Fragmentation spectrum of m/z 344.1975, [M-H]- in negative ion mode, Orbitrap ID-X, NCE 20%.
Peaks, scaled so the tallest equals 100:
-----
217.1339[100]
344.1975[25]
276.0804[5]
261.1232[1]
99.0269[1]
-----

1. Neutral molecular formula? C19H27N3O3
2. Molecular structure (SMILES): O=C(C(C)C)N1CCCc2ccc(NC(=O)NCC3CCCO3)cc21
